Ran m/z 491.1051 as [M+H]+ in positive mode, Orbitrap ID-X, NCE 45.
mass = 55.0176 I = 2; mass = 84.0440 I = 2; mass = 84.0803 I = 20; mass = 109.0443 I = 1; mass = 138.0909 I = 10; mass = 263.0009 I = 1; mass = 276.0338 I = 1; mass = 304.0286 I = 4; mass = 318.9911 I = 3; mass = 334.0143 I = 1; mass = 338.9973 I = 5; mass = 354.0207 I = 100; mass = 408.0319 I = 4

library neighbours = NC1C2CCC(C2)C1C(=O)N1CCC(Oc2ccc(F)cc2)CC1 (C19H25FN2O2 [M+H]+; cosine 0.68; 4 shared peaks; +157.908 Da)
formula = C23H21Cl2FN4O3
fragments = 354.0207 C15H11Cl2FN3O2+; 138.0909 C8H12NO+; 84.0803 C5H10N+
class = Organoheterocyclic compounds > Diazanaphthalenes > Benzodiazines
groups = amide; methoxy; aniline nitrogen; benzene ring; piperidine; pyrimidine; aryl fluoride
smiles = C=CC(=O)N1CCC(Oc2cc3c(Nc4ccc(Cl)c(Cl)c4F)ncnc3cc2OC)CC1
name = Poziotinib
